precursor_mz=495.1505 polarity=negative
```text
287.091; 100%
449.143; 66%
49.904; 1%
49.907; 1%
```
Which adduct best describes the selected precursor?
[M+HCOO]-
Exact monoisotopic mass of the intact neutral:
450.1526
Elemental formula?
C22H26O10
Assigned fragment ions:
449.143 C22H25O10-
Any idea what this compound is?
Asebotin
Candidate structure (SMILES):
COc1cc(O)c(C(=O)CCc2ccc(O)cc2)c(OC2OC(CO)C(O)C(O)C2O)c1
Exam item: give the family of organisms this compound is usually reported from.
Ericaceae
MS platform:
Orbitrap ID-X
CE:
15% (normalized)
